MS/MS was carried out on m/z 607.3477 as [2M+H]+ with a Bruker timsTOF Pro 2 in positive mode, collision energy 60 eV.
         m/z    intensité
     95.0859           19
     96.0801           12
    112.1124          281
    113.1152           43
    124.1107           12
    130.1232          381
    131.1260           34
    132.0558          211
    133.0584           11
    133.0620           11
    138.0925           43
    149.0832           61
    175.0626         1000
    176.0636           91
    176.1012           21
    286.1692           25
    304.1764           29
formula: C15H21N5O2
precursor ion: C30H43N10O4+
fragments: 175.0626 C8H7N4O+, 149.0832 C7H9N4+, 132.0558 C7H6N3+, 130.1232 C7H16NO+, 112.1124 C7H14N+
smiles: c12ccccn1c(CNC(=O)N1CCCC1C(C)(C)O)nn2
